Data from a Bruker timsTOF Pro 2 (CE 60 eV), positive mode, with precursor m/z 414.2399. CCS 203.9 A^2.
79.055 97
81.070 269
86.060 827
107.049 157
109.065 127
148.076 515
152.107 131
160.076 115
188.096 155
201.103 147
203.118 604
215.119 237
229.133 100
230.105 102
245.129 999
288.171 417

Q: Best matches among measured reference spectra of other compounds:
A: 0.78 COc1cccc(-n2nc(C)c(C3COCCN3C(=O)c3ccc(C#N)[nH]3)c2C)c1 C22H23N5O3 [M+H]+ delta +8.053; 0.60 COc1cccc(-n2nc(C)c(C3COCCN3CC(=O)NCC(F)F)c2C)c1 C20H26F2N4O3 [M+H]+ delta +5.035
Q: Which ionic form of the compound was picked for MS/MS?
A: [M+H]+
Q: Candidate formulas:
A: C23H31N3O4 (+2.8 ppm), C21H28FN7O (-3.2 ppm), C20H32F5NO2 (-6.5 ppm); 70 CHNOPSFCl formulas within 10 ppm
Q: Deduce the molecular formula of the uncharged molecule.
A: C23H31N3O4
Q: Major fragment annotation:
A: 288.171 C16H22N3O2+; 245.129 C14H17N2O2+; 215.119 C13H15N2O+; 203.118 C12H15N2O+; 148.076 C9H10NO+; 107.049 C7H7O+; 86.060 C4H8NO+; 81.070 C6H9+
Q: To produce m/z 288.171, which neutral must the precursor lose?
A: C7H10O2
Q: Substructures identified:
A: amide, alcohol, methoxy, benzene ring, morpholine, pyrazole
Q: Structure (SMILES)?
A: COc1cccc(-n2nc(C)c(C3COCCN3C(=O)CC3(O)CCCC3)c2C)c1
Q: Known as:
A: 2-(1-hydroxycyclopentyl)-1-{3-[1-(3-methoxyphenyl)-3,5-dimethyl-1H-pyrazol-4-yl]morpholin-4-yl}ethan-1-one
